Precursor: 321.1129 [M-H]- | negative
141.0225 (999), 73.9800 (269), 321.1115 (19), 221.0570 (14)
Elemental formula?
C15H19ClN4O2
Give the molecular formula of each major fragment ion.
141.0225 C6H6ClN2-
Present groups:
amide; lactam; pyrrolidine; pyrazole; aryl chloride
Which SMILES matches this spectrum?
CN1CC2CCC(CC1=O)N2C(=O)c1[nH]nc(C2CC2)c1Cl
MS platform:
Bruker timsTOF Pro 2
Collision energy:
40 eV
Collision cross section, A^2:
178.7
